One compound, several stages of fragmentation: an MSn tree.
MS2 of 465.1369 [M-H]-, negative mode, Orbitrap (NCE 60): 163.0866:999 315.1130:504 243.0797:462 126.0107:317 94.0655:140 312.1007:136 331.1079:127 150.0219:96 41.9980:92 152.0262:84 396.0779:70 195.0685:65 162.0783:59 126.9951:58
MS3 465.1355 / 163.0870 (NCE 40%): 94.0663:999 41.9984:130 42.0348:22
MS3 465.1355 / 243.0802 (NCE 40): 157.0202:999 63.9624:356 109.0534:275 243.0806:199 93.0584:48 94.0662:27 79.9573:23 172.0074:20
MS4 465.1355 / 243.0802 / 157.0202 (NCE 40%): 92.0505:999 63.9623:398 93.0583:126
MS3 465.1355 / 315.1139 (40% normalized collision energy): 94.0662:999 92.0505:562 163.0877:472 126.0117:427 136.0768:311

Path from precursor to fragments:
C21H26ClN4O4S-, minus C12H15ClN2O3S gives C9H11N2O-
C21H26ClN4O4S-, minus C11H11ClN2O gives C10H15N2O3S-, minus C4H8NO gives C6H7NO2S-
1. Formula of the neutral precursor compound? C21H27ClN4O4S
2. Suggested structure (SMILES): c1ccc(Cl)cc1N1CCN(C(=O)c2[nH]c(C)c(S(=O)(=O)N3CCOCC3)c2C)CC1
3. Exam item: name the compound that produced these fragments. 4-({5-[4-(3-CHLOROPHENYL)PIPERAZINE-1-CARBONYL]-2,4-DIMETHYL-1H-PYRROL-3-YL}SULFONYL)MORPHOLINE
